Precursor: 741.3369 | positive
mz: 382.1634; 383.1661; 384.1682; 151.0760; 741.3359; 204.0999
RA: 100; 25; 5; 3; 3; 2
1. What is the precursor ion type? [2M+Na]+
2. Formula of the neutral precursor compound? C20H25NO5
3. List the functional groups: amide, methoxy, benzene ring
4. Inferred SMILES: COc1ccc(CN(C)C(=O)COc2ccc(C)cc2OC)c(OC)c1
5. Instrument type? Bruker timsTOF Pro 2
6. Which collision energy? stepped 20/40/60 eV
7. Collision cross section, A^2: 282.6
